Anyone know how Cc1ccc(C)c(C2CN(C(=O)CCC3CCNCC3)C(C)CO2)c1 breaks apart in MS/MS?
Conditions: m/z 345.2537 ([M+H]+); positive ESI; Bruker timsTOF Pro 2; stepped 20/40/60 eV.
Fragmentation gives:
93.070 : 2; 95.086 : 3; 96.082 : 3; 119.086 : 5; 122.097 : 16; 131.086 : 5; 140.108 : 40; 148.113 : 10; 206.155 : 42; 345.254 : 100
Ion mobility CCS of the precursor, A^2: 183.4
